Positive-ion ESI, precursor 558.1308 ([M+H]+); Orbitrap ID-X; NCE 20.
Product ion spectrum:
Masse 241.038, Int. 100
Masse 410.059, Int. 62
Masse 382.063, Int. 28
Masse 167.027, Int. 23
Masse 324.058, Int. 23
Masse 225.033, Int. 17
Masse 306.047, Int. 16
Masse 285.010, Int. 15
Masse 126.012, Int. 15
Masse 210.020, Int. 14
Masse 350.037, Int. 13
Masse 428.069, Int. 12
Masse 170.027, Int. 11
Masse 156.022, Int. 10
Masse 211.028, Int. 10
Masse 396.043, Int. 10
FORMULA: C21H27N5O9S2
SMILES: COCC1=C(C(=O)OC(C)OC(=O)OC(C)C)N2C(=O)C(NC(=O)C(=NOC)c3csc(N)n3)C2SC1
NAME: cefpodoxime proxetil
